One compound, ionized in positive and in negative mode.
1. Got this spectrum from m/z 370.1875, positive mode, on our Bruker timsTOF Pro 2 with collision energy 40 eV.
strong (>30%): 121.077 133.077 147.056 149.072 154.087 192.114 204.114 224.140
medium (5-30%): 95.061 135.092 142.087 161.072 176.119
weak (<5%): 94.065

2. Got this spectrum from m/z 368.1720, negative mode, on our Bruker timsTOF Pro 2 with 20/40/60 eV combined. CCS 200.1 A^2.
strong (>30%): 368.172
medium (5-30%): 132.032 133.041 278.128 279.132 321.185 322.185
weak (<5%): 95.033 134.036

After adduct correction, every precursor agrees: 369.1802 from 370.1875 as [M+H]+, 369.1793 from 368.1720 as [M-H]-.
FORMULA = C19H23N5O3
FRAGMENTS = from the [M-H]- precursor, 133.041 C7H5N2O-
SMILES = c1nn(C)cc1C1C(CNc2nc3ccccc3o2)CC(=O)N1CCOC
